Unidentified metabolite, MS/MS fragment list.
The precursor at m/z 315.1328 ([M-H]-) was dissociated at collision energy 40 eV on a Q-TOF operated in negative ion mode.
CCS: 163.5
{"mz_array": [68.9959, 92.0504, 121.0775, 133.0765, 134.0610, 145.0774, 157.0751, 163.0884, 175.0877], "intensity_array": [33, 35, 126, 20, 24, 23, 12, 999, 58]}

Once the [M-H]- adduct is accounted for, M = 315.1328 + 1.0073 = 316.1401 Da.
Taking C15H19F3N2O2 from the 44 candidates at 10 ppm (+0.7 ppm error, RDBE 6).
My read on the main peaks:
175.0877 C10H11N2O-, loss of C5H7F3O
121.0775 C7H9N2-, loss of C8H9F3O2
92.0504 C6H6N-, loss of C9H12F3NO2
68.9959 CF3-, loss of C14H18N2O2
Parts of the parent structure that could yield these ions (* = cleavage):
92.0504 *Nc1ccccc1*
68.9959 *C(F)(F)F
In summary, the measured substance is CC(=O)Nc1ccccc1CN1CCC(O)(C(F)(F)F)CC1, of composition C15H19F3N2O2.
